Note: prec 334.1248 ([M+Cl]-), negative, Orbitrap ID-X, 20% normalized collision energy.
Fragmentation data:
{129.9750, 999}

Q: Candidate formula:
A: C15H25NO3S
Q: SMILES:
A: CCC(NC(=O)CC1C=CS(=O)(=O)C1)C1CCCCC1
